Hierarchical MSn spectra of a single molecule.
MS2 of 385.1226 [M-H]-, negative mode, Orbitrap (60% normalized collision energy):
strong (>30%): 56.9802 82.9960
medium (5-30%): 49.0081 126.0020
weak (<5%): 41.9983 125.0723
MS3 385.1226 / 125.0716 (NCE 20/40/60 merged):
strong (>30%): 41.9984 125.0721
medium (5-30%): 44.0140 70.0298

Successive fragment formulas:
C20H21N2O4S-, minus C14H12O3S gives C6H9N2O-
1. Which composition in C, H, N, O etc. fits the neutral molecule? C20H22N2O4S
2. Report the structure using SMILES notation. O=C(O)c1ccc(C(=O)NC2CCN(C(=O)CCc3ccccc3)CC2)s1
3. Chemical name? 5-{[1-(3-phenylpropanoyl)piperidin-4-yl]carbamoyl}thiophene-2-carboxylic acid
